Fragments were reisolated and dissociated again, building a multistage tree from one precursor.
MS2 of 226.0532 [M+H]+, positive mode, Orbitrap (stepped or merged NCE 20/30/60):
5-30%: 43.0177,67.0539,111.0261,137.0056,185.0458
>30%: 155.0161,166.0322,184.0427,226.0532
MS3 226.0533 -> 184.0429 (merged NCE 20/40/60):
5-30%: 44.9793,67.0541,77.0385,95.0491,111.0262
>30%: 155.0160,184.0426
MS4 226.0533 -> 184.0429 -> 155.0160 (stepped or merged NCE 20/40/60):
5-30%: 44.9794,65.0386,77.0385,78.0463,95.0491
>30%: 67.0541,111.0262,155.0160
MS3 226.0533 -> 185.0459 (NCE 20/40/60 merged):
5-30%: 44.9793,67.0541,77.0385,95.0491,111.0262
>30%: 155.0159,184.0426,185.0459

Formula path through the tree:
C10H12NO3S+ -(C2H2O)-> C8H10NO2S+ -(CH3N)-> C7H7O2S+
1. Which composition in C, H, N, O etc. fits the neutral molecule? C10H11NO3S
2. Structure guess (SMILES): CC(=O)N1CCc2sc(C(=O)O)cc2C1
